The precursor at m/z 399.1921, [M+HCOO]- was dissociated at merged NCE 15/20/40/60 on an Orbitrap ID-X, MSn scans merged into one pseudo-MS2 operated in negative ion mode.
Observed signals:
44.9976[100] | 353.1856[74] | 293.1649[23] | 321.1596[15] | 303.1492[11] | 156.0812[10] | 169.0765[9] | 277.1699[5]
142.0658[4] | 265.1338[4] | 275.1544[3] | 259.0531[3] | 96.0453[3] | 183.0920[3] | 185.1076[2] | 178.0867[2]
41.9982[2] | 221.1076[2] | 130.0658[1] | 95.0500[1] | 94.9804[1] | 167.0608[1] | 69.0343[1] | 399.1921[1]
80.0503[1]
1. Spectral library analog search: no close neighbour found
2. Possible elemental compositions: C17H30F3O2P (+1.0 ppm), C21H26N2O3 (-1.3 ppm), C14H32ClN4O2P (-3.5 ppm), C16H29F3N2OS (-3.9 ppm); 21 CHNOPSFCl formulas within 5 ppm
3. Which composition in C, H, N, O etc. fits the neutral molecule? C21H26N2O3
4. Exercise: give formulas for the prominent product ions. 353.1856 C21H25N2O3-, 293.1649 C19H21N2O-, 44.9976 CHO2-
5. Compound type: Alkaloids and derivatives > Yohimbine alkaloids
6. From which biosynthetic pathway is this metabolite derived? Alkaloids; Tryptophan alkaloids
7. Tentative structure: O(C)C(=O)C1C(O)CCC2CN3CCc4c([nH]c5ccccc45)C3CC21
8. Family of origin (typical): Apocynaceae
